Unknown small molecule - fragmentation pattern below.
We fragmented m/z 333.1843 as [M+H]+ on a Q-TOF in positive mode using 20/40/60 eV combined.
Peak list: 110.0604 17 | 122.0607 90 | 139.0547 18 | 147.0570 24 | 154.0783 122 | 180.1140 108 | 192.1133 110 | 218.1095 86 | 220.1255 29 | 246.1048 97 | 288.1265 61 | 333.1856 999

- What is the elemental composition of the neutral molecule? C16H21FN6O
- Can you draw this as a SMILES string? CCc1ncnc(N2CCC(c3cc(O)nc(N(C)C)n3)C2)c1F
